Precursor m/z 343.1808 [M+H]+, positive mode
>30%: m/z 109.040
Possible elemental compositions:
C16H32Cl2O3 (+2.0 ppm), C15H26N4O3S (+2.8 ppm), C16H19FN8 (+5.4 ppm); 45 CHNOPSFCl formulas within 10 ppm
Q: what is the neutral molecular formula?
C15H26N4O3S
What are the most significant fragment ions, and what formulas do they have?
109.040 C5H5N2O+
Report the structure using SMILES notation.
C1CN(C(=O)c2cc(C)n(C(C)CC)n2)CC(C)N1S(C)(=O)=O
Instrument:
Bruker timsTOF Pro 2
Collision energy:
60 eV
CCS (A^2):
173.9
